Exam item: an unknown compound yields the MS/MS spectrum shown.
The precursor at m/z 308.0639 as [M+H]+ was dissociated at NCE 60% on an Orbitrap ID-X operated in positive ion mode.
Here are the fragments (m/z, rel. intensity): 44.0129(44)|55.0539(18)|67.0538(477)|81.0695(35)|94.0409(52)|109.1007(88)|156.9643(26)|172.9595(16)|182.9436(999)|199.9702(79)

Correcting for [M+H]+, the parent compound comes out at 308.0639 - 1.0073 = 307.0566 Da.
Elemental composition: C15H18BrNO, -1.8 ppm, RDBE 7.
Identify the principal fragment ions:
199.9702 C7H7BrNO+, loss of C8H12
182.9436 C7H4BrO+, loss of C8H15N
109.1007 C8H13+, loss of C7H6BrNO
94.0409 C6H6O+, loss of C9H13BrN
67.0538 C5H7+, loss of C10H12BrNO
Parts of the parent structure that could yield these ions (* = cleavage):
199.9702 *NC(=O)c1ccccc1Br
182.9436 *C(=O)c1ccccc1Br
109.1007 *CCC1=CCCCC1
Thus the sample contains 2-bromo-N-[2-(1-cyclohexen-1-yl)ethyl]benzamide (C15H18BrNO), drawn as O=C(NCCC1=CCCCC1)c1ccccc1Br.
